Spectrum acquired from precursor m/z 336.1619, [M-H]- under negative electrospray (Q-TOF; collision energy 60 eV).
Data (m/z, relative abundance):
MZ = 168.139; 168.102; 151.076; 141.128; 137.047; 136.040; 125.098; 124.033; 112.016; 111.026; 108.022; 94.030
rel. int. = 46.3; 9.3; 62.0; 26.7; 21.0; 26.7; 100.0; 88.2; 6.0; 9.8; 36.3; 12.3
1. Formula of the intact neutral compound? C18H24FNO4
2. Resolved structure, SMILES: CC(C)CC(C)(CC(=O)O)C(=O)N1CCOc2cc(F)ccc2C1
